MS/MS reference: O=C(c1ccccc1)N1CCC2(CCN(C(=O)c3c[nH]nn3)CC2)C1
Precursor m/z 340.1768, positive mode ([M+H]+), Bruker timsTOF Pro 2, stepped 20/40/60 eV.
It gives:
**DOMINANT** 340.1778 [C18H22N5O2+]	312.1715	243.1499 [C15H19N2O+]	122.0971 [C8H12N+]	105.0341 [C7H5O+]	77.0394 [C6H5+]
**INTERMEDIATE** 204.1139 [C11H14N3O+]	93.0708 [C7H9+]	80.0503 [C5H6N+]	70.0296 [C3H4NO+]
**MINOR** 226.1235 [C15H16NO+]	200.1080 [C13H14NO+]	191.1185	105.0708 [C8H9+]	91.0550 [C7H7+]
CCS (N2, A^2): 179.7
